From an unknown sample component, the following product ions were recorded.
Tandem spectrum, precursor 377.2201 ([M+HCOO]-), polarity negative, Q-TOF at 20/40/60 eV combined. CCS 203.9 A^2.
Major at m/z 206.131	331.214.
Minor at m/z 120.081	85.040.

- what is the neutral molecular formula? C18H28N4O2
- Annotated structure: CC(N)c1ccc(C(=O)NCCNC(=O)NC2CCCCC2)cc1
